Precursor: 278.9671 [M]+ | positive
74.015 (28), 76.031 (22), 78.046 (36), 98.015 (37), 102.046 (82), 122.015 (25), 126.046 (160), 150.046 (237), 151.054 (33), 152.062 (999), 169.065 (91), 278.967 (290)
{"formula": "C12H8I+", "fragments": "152.062 C12H8+, 150.046 C12H6+, 78.046 C6H6+", "class": "Aryl iodides", "smiles": "c1ccc2c(c1)[I+]c1ccccc1-2", "name": "Diphenyleneiodonium", "instrument": "Orbitrap ID-X, MSn scans merged into one pseudo-MS2", "collision_energy": "stepped or merged NCE 20/40/45/60"}
